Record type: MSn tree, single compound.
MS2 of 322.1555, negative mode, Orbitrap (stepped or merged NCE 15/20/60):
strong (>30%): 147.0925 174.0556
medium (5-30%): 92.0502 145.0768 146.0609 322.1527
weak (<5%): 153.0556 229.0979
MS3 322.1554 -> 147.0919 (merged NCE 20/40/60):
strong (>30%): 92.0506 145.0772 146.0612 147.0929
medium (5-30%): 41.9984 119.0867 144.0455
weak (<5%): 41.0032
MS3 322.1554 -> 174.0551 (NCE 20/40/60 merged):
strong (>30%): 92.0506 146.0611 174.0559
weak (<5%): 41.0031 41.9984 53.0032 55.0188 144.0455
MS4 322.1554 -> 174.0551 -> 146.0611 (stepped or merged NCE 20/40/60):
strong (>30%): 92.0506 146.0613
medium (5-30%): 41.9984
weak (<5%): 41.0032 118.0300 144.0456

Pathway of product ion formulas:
C19H20N3O2- -(C10H9NO2)-> C9H11N2-
C19H20N3O2- -(C9H12N2)-> C10H8NO2- -(CO)-> C9H8NO-
ADDUCT: [M-H]-
FORMULA: C19H21N3O2
SMILES: CC(=NNC(=O)CCC(=O)Nc1ccccc1)c1ccc(C)cc1
